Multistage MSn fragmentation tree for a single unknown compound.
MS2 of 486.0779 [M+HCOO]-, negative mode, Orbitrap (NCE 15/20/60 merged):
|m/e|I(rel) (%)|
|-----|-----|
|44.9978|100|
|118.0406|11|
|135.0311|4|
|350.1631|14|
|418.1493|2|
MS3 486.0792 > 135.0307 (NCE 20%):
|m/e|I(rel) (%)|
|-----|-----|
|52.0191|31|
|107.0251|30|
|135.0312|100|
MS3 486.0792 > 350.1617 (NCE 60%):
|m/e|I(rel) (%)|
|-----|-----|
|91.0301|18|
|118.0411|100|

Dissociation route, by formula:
C21H21BrN5O4- -(C2HBrO2)-> C19H20N5O2-
- What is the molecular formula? C20H20BrN5O2
- Enter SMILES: O=C(c1noc2c1CCCC2)N1CCn2c(Cc3cccc(Br)c3)nnc2C1
